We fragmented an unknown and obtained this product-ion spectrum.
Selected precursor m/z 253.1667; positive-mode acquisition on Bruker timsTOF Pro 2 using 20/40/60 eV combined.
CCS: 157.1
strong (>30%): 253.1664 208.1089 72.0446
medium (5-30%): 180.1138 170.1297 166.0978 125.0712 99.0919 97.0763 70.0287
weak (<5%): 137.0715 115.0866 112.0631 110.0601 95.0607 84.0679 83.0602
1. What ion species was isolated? [M+H]+
2. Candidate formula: C12H20N4O2
3. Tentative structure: Cc1cc(CN2CCN(C(=O)N(C)C)CC2)no1
